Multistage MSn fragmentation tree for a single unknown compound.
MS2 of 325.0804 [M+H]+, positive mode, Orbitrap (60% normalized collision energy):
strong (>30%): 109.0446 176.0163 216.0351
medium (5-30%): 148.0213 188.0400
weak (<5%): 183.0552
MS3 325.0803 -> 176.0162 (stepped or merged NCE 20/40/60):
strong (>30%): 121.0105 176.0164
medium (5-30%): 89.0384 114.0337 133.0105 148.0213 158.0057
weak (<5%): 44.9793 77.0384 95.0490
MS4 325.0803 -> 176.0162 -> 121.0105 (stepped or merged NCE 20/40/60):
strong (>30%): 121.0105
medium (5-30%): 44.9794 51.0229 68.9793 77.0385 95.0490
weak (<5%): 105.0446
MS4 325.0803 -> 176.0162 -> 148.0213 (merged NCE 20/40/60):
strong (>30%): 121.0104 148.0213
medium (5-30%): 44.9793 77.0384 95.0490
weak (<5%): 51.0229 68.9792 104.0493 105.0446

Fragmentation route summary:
C18H14FN2OS+ -(C9H8FN)-> C9H6NOS+ -(C2HNO)-> C7H5S+
C18H14FN2OS+ -(C9H8FN)-> C9H6NOS+ -(CO)-> C8H6NS+
{"formula": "C18H13FN2OS", "smiles": "N#CCSc1nccc2c(OCc3ccc(F)cc3)cccc12"}
